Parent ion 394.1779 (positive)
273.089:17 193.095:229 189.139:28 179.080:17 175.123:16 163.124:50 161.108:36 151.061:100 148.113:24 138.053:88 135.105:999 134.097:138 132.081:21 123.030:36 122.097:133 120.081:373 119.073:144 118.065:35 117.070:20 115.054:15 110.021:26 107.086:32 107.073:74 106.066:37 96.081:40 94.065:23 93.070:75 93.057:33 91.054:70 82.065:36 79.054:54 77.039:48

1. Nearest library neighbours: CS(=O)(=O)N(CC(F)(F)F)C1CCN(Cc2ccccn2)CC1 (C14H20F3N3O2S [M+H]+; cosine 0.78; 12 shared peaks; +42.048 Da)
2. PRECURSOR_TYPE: [M+H]+
3. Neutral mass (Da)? 393.1698
4. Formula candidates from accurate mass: C17H26F3N3O2S (+2.1 ppm), C11H28FN5O7S (+3.2 ppm), C16H24N7O3P (+7.1 ppm), C16H25F6NO3 (-8.2 ppm); 95 CHNOPSFCl formulas within 10 ppm
5. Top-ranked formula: C17H26F3N3O2S
6. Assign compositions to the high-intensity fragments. 193.095 C8H12F3N2+, 135.105 C9H13N+, 134.097 C9H12N+, 120.081 C8H10N+, 119.073 C8H9N+
7. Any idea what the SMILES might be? C(F)(F)(F)CN(C1CCN(Cc2cccc(C(C)C)n2)CC1)S(C)(=O)=O
8. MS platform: Bruker timsTOF Pro 2
9. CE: 60 eV
10. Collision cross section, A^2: 187.2
